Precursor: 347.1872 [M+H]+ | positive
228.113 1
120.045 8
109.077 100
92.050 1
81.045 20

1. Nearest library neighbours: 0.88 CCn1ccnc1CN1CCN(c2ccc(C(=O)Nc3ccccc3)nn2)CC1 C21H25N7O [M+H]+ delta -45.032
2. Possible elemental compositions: C21H22N4O (+1.6 ppm), C10H25ClF2N8O (-2.5 ppm), C16H22F4N4 (+5.4 ppm), C10H24F2N6O5 (+6.6 ppm); 45 CHNOPSFCl formulas within 10 ppm
3. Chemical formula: C21H22N4O
4. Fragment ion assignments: 120.045 C7H6NO+; 109.077 C6H9N2+; 81.045 C4H5N2+
5. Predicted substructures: amide; aniline nitrogen; benzene ring; imidazole
6. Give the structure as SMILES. CCn1ccnc1CNc1ccc(C(=O)N2CCc3ccccc32)cc1
7. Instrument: Bruker timsTOF Pro 2
8. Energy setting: 40 eV
9. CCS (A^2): 196.4
